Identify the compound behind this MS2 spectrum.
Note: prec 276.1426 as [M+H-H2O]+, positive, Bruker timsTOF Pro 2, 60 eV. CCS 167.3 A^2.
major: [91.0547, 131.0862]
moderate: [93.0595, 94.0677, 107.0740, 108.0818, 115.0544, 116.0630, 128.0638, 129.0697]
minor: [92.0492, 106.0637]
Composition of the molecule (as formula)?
C16H23NO2S
Write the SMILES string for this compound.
CSCC(C)(O)CNC(=O)C1CCCc2ccccc21
